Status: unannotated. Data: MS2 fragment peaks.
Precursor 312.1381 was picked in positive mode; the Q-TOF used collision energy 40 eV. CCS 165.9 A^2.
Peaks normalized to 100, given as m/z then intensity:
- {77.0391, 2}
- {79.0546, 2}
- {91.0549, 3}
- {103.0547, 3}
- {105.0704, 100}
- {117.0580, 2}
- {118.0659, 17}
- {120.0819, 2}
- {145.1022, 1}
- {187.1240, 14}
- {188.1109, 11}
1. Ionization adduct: [M+H]+
2. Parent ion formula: C14H22N3O3S+
3. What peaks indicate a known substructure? 91.0549 = benzyl/tropylium
4. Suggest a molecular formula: C14H21N3O3S
5. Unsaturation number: 6
6. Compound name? 1-[(2-{[(dimethylsulfamoyl)amino]methyl}phenyl)methyl]pyrrolidin-2-one
7. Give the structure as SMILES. CN(C)S(=O)(=O)NCc1ccccc1CN1CCCC1=O
